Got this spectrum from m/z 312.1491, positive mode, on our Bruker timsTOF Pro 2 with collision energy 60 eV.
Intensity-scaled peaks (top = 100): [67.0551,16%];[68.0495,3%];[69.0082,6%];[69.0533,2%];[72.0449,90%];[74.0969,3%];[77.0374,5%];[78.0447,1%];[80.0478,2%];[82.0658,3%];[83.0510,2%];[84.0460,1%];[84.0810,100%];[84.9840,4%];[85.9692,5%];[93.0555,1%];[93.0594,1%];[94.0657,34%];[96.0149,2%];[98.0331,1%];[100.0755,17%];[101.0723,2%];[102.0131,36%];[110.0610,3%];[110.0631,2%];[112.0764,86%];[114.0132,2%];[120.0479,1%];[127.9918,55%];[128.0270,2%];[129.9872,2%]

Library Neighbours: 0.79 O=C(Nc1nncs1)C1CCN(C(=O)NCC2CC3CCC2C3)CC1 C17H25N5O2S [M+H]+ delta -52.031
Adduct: [M+H]+
Formula: C13H21N5O2S
Groups: amide, urea, piperidine
Smiles: C1CC(C(=O)Nc2nncs2)CCN1C(=O)N(CC)CC
